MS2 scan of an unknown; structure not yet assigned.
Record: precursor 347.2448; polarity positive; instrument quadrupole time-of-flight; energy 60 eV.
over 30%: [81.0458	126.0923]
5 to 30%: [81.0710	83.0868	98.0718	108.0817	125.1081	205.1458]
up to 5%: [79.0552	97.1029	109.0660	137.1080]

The [M+H]+ assignment implies a neutral mass of 347.2448 - 1.0073 = 346.2375 Da.
10 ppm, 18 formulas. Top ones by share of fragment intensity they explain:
C12H30N10S -0.1 ppm, 98%
C19H30N4O2 +1.9 ppm, 100%
C17H35N2O3P -2.9 ppm, 100%
C14H31ClN8 +4.3 ppm, 98%
C15H26N10 +9.6 ppm, 100%
The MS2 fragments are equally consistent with C19H30N4O2 and with C15H26N10; C19H30N4O2 is the formula (+1.9 ppm, RDBE 7).
Subformula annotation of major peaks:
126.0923 C7H12NO+, loss of C12H19N3O
125.1081 C7H13N2+, loss of C12H18N2O2
108.0817 C7H10N+, loss of C12H21N3O2
98.0718 C4H8N3+, loss of C15H23NO2
83.0868 C6H11+, loss of C13H20N4O2
81.0710 C6H9+, loss of C13H22N4O2
81.0458 C4H5N2+, loss of C15H26N2O2
The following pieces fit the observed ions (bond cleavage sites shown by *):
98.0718 *NCc1ncc[nH]1
83.0868 *C1CCCCC1
81.0710 *C1CCCCC1
81.0458 *Cc1ncc[nH]1
Hit: 4-(2-cyclohexylacetamido)-N-[(1H-imidazol-2-yl)methyl]cyclohexane-1-carboxamide, C19H30N4O2, C1(NC(=O)CC2CCCCC2)CCC(C(=O)NCc2ncc[nH]2)CC1
